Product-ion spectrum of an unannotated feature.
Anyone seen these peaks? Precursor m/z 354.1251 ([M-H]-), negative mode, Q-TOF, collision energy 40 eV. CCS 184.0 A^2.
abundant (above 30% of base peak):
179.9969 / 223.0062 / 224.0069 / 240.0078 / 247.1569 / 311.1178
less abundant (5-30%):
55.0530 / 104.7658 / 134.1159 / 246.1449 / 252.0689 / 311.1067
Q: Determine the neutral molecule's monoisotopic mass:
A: 355.1314
Q: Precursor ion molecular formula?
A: C14H20N5O4S-
Q: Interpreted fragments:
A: 311.1178 C13H19N4O3S-; 240.0078 C8H6N3O4S-
Q: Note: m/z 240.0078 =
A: C8H6N3O4S-
Q: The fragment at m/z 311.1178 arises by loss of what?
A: CHNO
Q: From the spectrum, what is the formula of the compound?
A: C14H21N5O4S
Q: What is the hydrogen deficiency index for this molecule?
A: 7
Q: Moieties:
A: primary amine; sulfonamide; pyridine; pyrimidine
Q: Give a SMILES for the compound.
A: CCC(N)(CC)CNS(=O)(=O)c1cnc2c(c1)c(=O)[nH]c(=O)n2C
Q: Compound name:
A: N-(2-amino-2-ethylbutyl)-1-methyl-2,4-dioxo-1H,2H,3H,4H-pyrido[2,3-d]pyrimidine-6-sulfonamide
